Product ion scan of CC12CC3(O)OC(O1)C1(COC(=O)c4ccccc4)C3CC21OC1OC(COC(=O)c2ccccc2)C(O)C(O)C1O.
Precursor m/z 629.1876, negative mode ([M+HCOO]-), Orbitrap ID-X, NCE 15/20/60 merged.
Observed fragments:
over 30% | 121.0290 [C7H5O2-]; 553.1692 [C29H29O11-]
5 to 30% | 165.0551 [C9H9O3-]; 431.1328 [C22H23O9-]; 535.1589 [C29H27O10-]; 583.1794 [C30H31O12-]
up to 5% | 135.0448 [C8H7O2-]; 461.1436 [C23H25O10-]
